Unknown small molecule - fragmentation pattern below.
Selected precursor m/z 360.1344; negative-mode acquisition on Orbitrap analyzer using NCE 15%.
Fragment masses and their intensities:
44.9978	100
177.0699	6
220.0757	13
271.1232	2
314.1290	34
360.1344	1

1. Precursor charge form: [M+HCOO]-
2. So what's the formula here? C12H21N5O3S
3. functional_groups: sulfonamide; urea; pyrazole
4. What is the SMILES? Cc1[nH]ncc1CNC(=O)N1CCCN(S(C)(=O)=O)CC1
